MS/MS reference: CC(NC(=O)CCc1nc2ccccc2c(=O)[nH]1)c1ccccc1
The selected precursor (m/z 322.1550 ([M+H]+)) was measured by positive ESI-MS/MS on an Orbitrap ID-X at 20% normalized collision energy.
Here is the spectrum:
#m/z	Abundance	label
105.0699	20	C8H9+
122.0965	3	C8H12N+
201.0661	100	C11H9N2O2+
218.0929	5	C11H12N3O2+
322.1554	7	C19H20N3O2+
